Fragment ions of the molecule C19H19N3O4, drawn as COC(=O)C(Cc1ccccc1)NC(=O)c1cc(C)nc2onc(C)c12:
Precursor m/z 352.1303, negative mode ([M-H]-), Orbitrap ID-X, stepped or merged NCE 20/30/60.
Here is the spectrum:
185.058	100;
320.102	58;
175.050	32;
352.128	30;
41.998	13;
184.050	13;
189.042	12;
106.029	12;
261.074	12;
159.055	7;
204.065	6;
202.061	5;
116.050	5;
147.055	5;
65.003	4;
276.112	4
